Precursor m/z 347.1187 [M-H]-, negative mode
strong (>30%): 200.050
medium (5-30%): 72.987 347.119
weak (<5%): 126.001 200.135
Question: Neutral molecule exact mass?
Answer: 348.1256
Question: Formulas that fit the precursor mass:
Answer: C16H20N4O3S (+1.0 ppm), C10H21N8O2PS (+4.0 ppm), C16H23ClF2N2S (+6.1 ppm), C11H26FN2O5PS (-7.0 ppm); 86 CHNOPSFCl formulas within 10 ppm
Question: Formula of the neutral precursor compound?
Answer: C16H20N4O3S
Question: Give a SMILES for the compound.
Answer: COC(=O)CCCc1nnc(NC(=O)NC(C)c2ccccc2)s1
Question: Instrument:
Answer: Bruker timsTOF Pro 2
Question: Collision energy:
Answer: stepped 20/40/60 eV
Question: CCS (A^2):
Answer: 195.1
